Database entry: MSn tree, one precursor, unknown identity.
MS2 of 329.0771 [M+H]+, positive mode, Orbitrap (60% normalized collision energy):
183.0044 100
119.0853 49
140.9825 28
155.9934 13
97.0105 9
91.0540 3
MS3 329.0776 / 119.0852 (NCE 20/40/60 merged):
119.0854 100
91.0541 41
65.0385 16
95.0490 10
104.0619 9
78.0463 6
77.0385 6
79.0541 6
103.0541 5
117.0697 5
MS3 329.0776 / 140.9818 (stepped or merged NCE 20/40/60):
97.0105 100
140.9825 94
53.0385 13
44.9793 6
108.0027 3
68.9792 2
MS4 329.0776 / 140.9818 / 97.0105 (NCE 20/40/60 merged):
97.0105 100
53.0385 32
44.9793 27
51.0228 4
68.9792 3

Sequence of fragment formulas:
C17H17N2OS2+, minus C8H6N2OS2 gives C9H11+
1. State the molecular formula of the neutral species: C17H16N2OS2
2. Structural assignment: Cc1ccc(CC(=O)Nc2nc(-c3cccs3)cs2)c(C)c1
